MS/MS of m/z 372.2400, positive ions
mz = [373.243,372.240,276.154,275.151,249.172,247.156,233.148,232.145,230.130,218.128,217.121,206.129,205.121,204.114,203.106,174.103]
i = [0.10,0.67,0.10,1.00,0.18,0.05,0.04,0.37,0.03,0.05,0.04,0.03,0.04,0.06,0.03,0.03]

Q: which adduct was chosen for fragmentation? [M+H]+. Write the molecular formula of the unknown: C20H29N5O2. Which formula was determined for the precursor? C20H30N5O2+. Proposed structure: O=C(NC1CC=CCC1)N1CCC(c2nccc(N3CCOCC3)n2)CC1. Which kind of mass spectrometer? Bruker timsTOF Pro 2. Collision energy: 20/40/60 eV combined. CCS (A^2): 195.8.
